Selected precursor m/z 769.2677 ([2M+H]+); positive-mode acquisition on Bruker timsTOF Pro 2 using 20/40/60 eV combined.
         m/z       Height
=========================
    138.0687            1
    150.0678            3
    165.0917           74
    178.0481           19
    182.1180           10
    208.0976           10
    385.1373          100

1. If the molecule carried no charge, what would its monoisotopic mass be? 384.1297
2. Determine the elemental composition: C18H19F3N2O4
3. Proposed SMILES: COc1ccc(CCNC(=O)Nc2ccc(OC(F)(F)F)cc2)cc1OC
